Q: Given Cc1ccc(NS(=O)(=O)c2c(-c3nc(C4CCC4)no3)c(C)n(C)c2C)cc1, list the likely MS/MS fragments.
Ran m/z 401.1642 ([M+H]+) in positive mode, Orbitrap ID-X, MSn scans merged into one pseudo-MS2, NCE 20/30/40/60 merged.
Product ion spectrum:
56.0493 27
67.0541 11
106.0649 31
107.0726 47
122.0836 21
133.0758 9
136.0755 71
149.0706 39
203.1051 31
204.1129 14
218.0924 17
230.1287 18
231.1365 29
232.1443 58
294.0907 76
401.1634 100
